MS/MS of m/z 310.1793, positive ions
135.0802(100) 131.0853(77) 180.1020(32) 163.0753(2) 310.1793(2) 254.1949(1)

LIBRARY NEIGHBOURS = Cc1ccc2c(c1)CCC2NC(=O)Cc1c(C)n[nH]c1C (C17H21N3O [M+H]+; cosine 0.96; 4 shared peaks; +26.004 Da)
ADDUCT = [M+H]+
NEUTRAL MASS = 309.1729
CANDIDATE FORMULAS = C20H23NO2 (-2.8 ppm), C12H25ClFN5O (-3.7 ppm), C13H28NO5P (+4.9 ppm); 12 CHNOPSFCl formulas within 5 ppm
FORMULA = C20H23NO2
FRAGMENTS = 180.1020 C10H14NO2+, 135.0802 C9H11O+, 131.0853 C10H11+
RDBE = 10
SMILES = O(c1cccc(C)c1)C(C)C(=O)NC1CCCc2ccccc21
INSTRUMENT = Orbitrap ID-X
COLLISION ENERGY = NCE 20%
